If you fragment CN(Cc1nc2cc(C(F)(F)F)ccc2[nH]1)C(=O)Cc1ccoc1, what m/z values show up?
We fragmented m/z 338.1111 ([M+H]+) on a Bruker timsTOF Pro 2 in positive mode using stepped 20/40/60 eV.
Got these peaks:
81.034;21
109.029;24 <C6H5O2+>
145.027;3
167.042;8 <C8H5F2N2+>
172.037;5
187.048;100 <C8H6F3N2+>
199.048;61 <C9H6F3N2+>
230.090;83 <C10H11F3N3+>
279.075;3
338.111;38 <C16H15F3N3O2+>
Collision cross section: 177.4
